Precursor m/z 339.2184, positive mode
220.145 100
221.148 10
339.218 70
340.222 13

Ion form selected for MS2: [M+H]+. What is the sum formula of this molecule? C20H26N4O. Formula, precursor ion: C20H27N4O+. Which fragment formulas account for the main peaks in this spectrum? 220.145 C12H18N3O+. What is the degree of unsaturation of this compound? 10. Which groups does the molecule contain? amide, aniline nitrogen, benzene ring, pyrrolidine, pyrazole. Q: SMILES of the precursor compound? Cc1n[nH]c(C)c1CC(=O)N1CCCC1CN1CCc2ccccc21. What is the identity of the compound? 1-{2-[(2,3-dihydro-1H-indol-1-yl)methyl]pyrrolidin-1-yl}-2-(3,5-dimethyl-1H-pyrazol-4-yl)ethan-1-one. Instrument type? Bruker timsTOF Pro 2. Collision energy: 20 eV. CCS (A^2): 181.9.
